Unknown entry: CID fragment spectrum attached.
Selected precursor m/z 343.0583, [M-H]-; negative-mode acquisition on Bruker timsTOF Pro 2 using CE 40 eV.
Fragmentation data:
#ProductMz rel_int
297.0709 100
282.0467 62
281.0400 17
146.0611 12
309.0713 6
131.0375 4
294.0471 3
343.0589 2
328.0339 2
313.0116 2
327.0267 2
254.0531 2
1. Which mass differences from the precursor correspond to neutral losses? H2S (hydrogen sulfide) to 309.0713
2. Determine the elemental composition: C17H16N2O2S2
3. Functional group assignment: methoxy; thioether; benzene ring; thiophene; pyrimidine
4. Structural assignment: COc1cccc(Cc2nc3sc4c(c3c(=O)[nH]2)CCSC4)c1
